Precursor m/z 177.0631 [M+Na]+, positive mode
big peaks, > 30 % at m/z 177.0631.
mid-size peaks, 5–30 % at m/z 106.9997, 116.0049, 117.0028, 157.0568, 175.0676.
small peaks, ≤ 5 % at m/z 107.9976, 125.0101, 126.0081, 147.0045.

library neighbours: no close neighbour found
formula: C7H10N2O2
fragments: 125.0101 C6H2N2Na+; 106.9997 C5HNO2+
smiles: CCc1cc(C(=O)O)nn1C
instrument: Orbitrap ID-X
collision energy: 20% (normalized)
